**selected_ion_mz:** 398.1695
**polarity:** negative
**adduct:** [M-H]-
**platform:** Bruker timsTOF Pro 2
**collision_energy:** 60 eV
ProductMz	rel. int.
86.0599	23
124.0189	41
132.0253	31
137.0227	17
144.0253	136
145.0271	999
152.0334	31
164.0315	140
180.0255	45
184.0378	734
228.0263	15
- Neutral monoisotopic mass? 399.1770
- What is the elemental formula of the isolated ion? C19H23F3N3O3-
- Exercise: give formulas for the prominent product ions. 184.0378 C9H5F3N-; 164.0315 C9H4F2N-; 145.0271 C7H4F3-; 124.0189 C9H2N-
- Determine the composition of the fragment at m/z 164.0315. C9H4F2N-
- What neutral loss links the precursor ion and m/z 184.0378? C10H18N2O3
- Which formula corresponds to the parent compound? C19H24F3N3O3
- How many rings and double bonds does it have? 8
- Structural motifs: amide, tertiary amine, benzene ring, morpholine, pyrrolidine, trifluoromethyl
- What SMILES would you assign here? O=C(NCC(=O)N1CCC(CN2CCOCC2)C1)c1ccc(C(F)(F)F)cc1
